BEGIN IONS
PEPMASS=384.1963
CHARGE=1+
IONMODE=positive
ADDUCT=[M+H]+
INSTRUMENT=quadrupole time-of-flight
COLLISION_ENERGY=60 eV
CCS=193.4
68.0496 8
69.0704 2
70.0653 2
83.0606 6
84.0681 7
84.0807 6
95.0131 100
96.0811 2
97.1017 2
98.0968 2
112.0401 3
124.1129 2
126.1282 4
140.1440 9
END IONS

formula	C18H29N3O4S
smiles	CC(C)(C)C1CCN(S(=O)(=O)N2CCN(C(=O)c3ccco3)CC2)CC1
